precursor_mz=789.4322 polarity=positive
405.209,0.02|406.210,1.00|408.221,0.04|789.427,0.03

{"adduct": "[2M+Na]+", "formula": "C22H29N3O3", "precursor_ion": "C44H58N6NaO6+", "fragments": "406.210 C22H29N3NaO3+", "instrument": "Bruker timsTOF Pro 2", "collision_energy": "20 eV", "ccs": "286.3"}
